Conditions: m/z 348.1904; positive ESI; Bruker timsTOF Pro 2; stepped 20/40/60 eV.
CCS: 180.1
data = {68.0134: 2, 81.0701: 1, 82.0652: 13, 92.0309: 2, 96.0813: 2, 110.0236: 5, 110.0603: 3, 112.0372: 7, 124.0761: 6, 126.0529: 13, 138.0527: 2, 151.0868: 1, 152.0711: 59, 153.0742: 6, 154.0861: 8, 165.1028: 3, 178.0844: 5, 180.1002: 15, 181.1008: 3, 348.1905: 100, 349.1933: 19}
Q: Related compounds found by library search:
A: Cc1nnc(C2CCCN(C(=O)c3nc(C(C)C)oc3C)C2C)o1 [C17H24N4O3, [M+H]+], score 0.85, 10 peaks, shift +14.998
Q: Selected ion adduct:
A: [M+H]+
Q: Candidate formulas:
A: C9H24F3N9S (+1.1 ppm), C16H24F3N3O2 (+3.1 ppm), C11H25N9O2S (-6.0 ppm); 36 CHNOPSFCl formulas within 10 ppm
Q: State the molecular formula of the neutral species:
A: C16H24F3N3O2
Q: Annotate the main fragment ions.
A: 180.1002 C8H13F3N+, 154.0861 C8H12NO2+, 152.0711 C8H10NO2+, 126.0529 C4H7F3N+, 124.0761 C7H10NO+, 112.0372 C3H5F3N+, 110.0236 C5H4NO2+, 82.0652 C5H8N+
Q: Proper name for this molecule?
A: 5-methyl-2-(propan-2-yl)-N-{[1-(2,2,2-trifluoroethyl)piperidin-3-yl]methyl}-1,3-oxazole-4-carboxamide
Q: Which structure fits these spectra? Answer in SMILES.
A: Cc1oc(C(C)C)nc1C(=O)NCC1CCCN(CC(F)(F)F)C1
